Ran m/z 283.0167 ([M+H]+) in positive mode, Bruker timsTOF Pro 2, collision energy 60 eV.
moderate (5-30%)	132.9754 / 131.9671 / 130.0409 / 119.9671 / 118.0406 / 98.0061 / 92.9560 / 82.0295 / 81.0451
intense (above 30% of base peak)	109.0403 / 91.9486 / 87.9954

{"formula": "C9H7ClN6OS", "smiles": "Cn1ncc2c(=O)n(Cc3ncc(Cl)s3)nnc21", "name": "3-[(5-chloro-1,3-thiazol-2-yl)methyl]-7-methyl-3H,4H,7H-pyrazolo[3,4-d][1,2,3]triazin-4-one"}
